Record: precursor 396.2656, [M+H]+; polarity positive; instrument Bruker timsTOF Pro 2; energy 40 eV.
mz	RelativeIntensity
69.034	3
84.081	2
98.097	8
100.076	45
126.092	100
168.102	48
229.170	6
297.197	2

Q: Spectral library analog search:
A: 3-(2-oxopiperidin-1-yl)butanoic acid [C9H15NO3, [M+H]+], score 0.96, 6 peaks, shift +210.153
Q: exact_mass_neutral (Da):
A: 395.2573
Q: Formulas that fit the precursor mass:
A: C24H33N3O2 (+2.6 ppm), C16H38ClN7S (-3.7 ppm), C13H33N9O5 (-5.4 ppm), C17H38N3O5P (+8.6 ppm), C16H32F3N7O (-9.4 ppm); 35 CHNOPSFCl formulas within 10 ppm
Q: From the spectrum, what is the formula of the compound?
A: C24H33N3O2
Q: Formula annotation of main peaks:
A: 168.102 C9H14NO2+, 126.092 C7H12NO+, 100.076 C5H10NO+
Q: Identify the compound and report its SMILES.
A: CCc1cccc2c(C3CCN(C(=O)CC(C)N4CCCCC4=O)CC3)c[nH]c12
